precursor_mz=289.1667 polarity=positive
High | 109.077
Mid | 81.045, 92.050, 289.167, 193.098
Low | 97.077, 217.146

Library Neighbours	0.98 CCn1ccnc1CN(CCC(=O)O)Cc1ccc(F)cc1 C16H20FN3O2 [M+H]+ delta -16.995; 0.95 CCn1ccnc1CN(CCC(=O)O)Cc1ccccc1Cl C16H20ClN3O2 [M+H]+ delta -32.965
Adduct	[M+H]+
Candidate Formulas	C10H23F3N4S (-0.4 ppm), C15H20N4O2 (+2.8 ppm), C15H28OS2 (+4.4 ppm), C10H20F4N4O (+7.3 ppm), C8H17FN10O (+8.1 ppm); 16 CHNOPSFCl formulas within 10 ppm
Formula	C15H20N4O2
Precursor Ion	C15H21N4O2+
Smiles	CCn1ccnc1CN(CCC(=O)O)Cc1cccnc1
Name	3-{[(1-ethyl-1H-imidazol-2-yl)methyl][(pyridin-3-yl)methyl]amino}propanoic acid
Instrument	Bruker timsTOF Pro 2
Collision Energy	stepped 20/40/60 eV
